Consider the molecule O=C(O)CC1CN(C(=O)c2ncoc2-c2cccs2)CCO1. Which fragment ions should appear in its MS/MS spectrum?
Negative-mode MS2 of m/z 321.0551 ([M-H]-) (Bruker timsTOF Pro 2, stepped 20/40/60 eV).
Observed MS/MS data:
150.001:100[C7H4NOS-] 193.992:61 122.006:36[C6H4NS-] 321.055:35[C14H13N2O5S-] 120.999:14[C6H3NS-] 237.034:8[C10H9N2O3S-] 277.067:8[C13H13N2O3S-] 190.033:7 144.065:5[C6H10NO3-]
CCS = 179.1
